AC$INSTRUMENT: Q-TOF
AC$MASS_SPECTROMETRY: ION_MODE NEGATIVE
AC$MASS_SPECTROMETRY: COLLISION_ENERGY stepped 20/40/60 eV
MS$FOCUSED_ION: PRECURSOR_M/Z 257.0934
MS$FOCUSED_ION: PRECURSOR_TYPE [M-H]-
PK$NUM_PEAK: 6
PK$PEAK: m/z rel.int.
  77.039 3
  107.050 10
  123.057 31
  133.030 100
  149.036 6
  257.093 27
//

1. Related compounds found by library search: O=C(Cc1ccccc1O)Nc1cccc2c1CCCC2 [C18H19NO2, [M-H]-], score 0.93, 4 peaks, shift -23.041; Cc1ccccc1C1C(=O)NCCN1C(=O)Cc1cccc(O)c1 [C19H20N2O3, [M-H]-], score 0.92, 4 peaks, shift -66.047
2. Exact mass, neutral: 258.1004
3. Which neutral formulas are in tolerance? C14H14N2O3 (+0.9 ppm), C12H16F2N2S (+1.7 ppm), C7H11FN8O2 (+6.9 ppm), C6H19ClN6OS (-8.8 ppm); 25 CHNOPSFCl formulas within 10 ppm
4. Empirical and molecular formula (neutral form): C14H14N2O3
5. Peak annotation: 149.036 C7H5N2O2-, 133.030 C8H5O2-, 123.057 C6H7N2O-, 107.050 C7H7O-
6. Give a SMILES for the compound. c1(CC(=O)Nc2c[nH]c(=O)c(C)c2)ccccc1O
